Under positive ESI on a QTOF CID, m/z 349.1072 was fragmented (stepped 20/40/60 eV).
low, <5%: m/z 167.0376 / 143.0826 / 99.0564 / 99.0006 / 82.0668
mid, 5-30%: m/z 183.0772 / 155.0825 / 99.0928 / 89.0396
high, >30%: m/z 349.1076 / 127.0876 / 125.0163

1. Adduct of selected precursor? [M+H]+
2. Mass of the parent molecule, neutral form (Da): 348.0989
3. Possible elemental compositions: C16H17ClN4O3 (+2.9 ppm), C12H25ClO7S (-3.0 ppm), C15H25O3PS2 (+4.7 ppm); 109 CHNOPSFCl formulas within 10 ppm
4. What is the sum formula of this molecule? C16H17ClN4O3
5. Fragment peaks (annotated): 155.0825 C7H11N2O2+; 127.0876 C6H11N2O+; 125.0163 C7H6Cl+
6. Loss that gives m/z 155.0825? C9H7ClN2O
7. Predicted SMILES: CCN1CCN(Cc2nc(Cc3ccccc3Cl)no2)C(=O)C1=O
